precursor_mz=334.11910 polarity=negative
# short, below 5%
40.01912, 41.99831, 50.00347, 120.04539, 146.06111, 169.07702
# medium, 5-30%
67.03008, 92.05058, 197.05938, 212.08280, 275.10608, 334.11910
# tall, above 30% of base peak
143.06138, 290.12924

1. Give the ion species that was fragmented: [M-H]-
2. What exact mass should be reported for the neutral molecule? 335.1270
3. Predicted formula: C19H17N3O3
4. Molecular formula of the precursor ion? C19H16N3O3-
5. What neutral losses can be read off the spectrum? CO2 (carbon dioxide) to 290.12924
6. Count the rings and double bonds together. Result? 13
7. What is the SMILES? CC(NC(=O)c1ccccc1C(=O)O)c1ccc(-n2ccnc2)cc1
8. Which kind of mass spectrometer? Orbitrap ID-X, MSn scans merged into one pseudo-MS2
9. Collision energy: NCE 20/30/40/60 merged
